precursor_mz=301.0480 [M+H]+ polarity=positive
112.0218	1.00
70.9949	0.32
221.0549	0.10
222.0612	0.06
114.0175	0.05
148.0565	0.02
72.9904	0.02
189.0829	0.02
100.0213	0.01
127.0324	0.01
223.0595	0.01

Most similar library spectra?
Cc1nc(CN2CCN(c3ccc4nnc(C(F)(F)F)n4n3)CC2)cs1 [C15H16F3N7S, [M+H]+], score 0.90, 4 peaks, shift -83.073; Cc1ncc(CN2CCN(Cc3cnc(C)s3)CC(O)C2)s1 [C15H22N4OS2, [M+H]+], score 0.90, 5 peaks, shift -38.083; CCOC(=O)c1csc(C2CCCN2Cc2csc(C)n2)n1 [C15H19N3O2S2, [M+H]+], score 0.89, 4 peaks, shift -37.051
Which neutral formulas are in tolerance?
C12H5FN6O3 (0.0 ppm), C12H13FN2O2S2 (+1.6 ppm), C12H14ClN2O3P (-7.8 ppm), C13H14Cl2N2O2 (-8.4 ppm); 70 CHNOPSFCl formulas within 10 ppm
Give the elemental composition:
C12H13FN2O2S2
Which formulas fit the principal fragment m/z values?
221.0549 C11H10FN2S+; 112.0218 C5H6NS+
Write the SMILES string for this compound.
Cc1nc(CN(c2ccc(F)cc2)S(C)(=O)=O)cs1
Which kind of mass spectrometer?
Bruker timsTOF Pro 2
Collision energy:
40 eV
Collision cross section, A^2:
161.8
